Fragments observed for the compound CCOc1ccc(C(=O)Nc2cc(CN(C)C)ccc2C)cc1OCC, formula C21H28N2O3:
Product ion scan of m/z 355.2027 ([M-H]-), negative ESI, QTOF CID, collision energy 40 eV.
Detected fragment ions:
[68.9982:5]  [92.0286:7]  [107.0142:31]  [118.0657:7] [C8H8N-]  [195.0663:3]  [297.1241:100] [C17H17N2O3-]  [326.1639:6] [C19H22N2O3-]  [355.2047:4] [C21H27N2O3-]
Collision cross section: 202.2
